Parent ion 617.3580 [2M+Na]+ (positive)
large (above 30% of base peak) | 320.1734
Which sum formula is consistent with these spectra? C18H23N3O. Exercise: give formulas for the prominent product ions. 320.1734 C18H23N3NaO+. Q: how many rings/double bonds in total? 9. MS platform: Bruker timsTOF Pro 2. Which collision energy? 40 eV. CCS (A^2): 247.6.
